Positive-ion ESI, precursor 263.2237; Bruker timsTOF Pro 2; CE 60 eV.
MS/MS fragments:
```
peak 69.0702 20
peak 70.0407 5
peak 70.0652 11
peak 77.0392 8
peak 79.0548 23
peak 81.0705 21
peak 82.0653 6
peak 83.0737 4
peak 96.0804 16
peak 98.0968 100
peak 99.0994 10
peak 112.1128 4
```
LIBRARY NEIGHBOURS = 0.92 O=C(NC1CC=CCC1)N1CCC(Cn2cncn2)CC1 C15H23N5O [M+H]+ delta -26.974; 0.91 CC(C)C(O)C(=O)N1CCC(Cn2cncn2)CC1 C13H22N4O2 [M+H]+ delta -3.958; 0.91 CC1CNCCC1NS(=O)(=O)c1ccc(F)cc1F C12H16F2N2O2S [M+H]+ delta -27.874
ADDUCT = [M+H]+
CANDIDATE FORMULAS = C12H27FN4O (-1.8 ppm), C15H26N4 (+2.6 ppm), C14H31ClN2 (-4.4 ppm), C14H30O4 (+7.7 ppm)
FORMULA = C15H26N4
PRECURSOR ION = C15H27N4+
SMILES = c1ncnn1CC1CCCN(CC2CCCCC2)C1
